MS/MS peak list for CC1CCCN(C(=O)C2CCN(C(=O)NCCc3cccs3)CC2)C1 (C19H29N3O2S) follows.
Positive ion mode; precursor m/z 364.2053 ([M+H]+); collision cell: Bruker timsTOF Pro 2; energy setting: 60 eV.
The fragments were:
strong (>30%): 83.085 [C6H11+] 100.112 [C6H14N+] 194.154 [C12H20NO+]
medium (5-30%): 67.054 [C5H7+] 84.081 [C5H10N+] 94.065 [C6H8N+] 98.097 [C6H12N+] 111.026 [C6H7S+] 112.076 [C6H10NO+] 126.092 [C7H12NO+] 138.128 [C9H16N+] 237.159 [C13H21N2O2+]
